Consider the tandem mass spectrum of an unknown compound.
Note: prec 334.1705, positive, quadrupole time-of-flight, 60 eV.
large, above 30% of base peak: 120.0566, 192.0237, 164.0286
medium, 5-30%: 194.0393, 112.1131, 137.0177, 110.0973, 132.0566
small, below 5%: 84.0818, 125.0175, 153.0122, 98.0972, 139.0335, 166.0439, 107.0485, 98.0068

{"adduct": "[M+H]+", "precursor_ion": "C16H24N5OS+", "formula": "C16H23N5OS", "smiles": "C1CCN(C)CC1CN(C)C(=O)c1csc(-c2cnn(C)c2)n1"}
